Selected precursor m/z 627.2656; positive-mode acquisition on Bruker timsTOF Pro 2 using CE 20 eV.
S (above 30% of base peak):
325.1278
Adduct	[2M+Na]+
Neutral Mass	302.1379
Formula	C15H18N4O3
Fragments	325.1278 C15H18N4NaO3+
